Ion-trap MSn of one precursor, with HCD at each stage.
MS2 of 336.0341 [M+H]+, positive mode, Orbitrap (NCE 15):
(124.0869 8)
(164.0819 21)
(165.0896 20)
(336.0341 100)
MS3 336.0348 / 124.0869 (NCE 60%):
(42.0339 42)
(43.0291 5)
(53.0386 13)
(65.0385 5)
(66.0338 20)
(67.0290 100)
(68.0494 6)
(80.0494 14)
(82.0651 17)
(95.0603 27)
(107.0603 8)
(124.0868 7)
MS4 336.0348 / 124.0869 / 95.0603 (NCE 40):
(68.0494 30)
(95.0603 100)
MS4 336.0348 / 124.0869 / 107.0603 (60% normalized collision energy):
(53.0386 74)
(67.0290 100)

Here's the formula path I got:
C14H15BrN3O2+, minus C8H5BrO2 gives C6H10N3+, minus CH3N gives C5H7N2+
C14H15BrN3O2+, minus C8H5BrO2 gives C6H10N3+, minus H3N gives C6H7N2+
Q: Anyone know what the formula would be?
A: C14H14BrN3O2
Q: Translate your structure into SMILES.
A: Cc1cc(C)nc(NC(=O)COc2ccc(Br)cc2)n1
